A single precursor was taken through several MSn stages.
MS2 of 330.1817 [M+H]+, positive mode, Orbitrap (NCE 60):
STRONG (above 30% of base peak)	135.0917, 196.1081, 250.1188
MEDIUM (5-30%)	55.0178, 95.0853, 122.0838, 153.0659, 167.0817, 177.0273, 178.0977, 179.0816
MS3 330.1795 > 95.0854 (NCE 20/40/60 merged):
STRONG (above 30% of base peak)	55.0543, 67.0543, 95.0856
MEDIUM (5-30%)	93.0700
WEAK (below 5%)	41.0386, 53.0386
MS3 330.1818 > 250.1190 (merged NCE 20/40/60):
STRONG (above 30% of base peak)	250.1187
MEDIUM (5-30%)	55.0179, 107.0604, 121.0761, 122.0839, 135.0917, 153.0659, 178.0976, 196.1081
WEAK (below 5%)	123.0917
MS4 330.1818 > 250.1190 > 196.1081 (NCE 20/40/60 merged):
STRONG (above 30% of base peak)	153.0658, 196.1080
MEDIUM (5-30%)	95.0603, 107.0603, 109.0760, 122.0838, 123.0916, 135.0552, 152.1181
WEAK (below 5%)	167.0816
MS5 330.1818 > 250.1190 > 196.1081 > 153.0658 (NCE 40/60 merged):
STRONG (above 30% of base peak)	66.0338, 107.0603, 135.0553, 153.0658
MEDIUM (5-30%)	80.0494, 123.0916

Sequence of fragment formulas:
C18H24N3O3+ -(C11H13N3O3)-> C7H11+
C18H24N3O3+ -(C6H8)-> C12H16N3O3+ -(C3H2O)-> C9H14N3O2+ -(C2H5N)-> C7H9N2O2+
Which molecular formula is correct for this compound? C18H23N3O3. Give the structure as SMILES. Cn1cncc1C1CN(C(=O)C2CC3C=CC2CC3)CC1C(=O)O.
